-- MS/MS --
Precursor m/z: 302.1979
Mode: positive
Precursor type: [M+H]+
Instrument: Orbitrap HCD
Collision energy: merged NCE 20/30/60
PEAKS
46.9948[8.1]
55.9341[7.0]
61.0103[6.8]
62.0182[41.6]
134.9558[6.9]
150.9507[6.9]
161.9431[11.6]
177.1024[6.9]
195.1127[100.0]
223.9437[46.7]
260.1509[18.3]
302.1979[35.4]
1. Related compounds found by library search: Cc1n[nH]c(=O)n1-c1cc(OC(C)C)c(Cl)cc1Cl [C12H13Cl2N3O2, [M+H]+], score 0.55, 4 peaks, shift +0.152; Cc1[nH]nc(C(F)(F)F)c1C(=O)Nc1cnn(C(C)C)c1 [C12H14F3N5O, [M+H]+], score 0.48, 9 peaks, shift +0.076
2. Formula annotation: C16H23N5O
3. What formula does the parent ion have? C16H24N5O+
